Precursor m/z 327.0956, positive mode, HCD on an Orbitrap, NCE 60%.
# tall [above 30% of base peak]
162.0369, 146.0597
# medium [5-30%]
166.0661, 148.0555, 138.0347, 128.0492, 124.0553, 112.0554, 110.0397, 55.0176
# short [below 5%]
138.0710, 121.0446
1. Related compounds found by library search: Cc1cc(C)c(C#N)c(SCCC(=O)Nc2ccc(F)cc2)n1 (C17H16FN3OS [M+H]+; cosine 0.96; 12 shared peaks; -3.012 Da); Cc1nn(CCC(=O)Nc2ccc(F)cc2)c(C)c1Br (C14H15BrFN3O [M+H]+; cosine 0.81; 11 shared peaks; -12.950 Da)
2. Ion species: [M+H]+
3. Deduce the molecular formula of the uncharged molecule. C18H15FN2OS
4. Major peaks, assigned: 166.0661 C9H9FNO+, 162.0369 C9H8NS+, 146.0597 C9H8NO+, 128.0492 C9H6N+, 124.0553 C7H7FN+, 112.0554 C6H7FN+, 110.0397 C6H5FN+, 55.0176 C3H3O+
5. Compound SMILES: O=C(CCSc1ccc2ccccc2n1)Nc1ccc(F)cc1
